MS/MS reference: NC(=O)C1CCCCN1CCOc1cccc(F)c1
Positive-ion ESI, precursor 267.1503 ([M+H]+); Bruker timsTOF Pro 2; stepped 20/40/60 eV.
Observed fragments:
BEGIN PEAKS
> (82.065,5) (C5H8N+)
> (83.073,24) (C5H9N+)
> (95.030,2) (C6H4F+)
> (96.081,5) (C6H10N+)
> (109.045,3) (C7H6F+)
> (110.097,6) (C7H12N+)
> (111.104,9) (C7H13N+)
> (139.056,3) (C8H8FO+)
> (222.129,100) (C13H17FNO+)
> (267.151,17) (C14H20FN2O2+)
END PEAKS
CCS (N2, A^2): 162.4
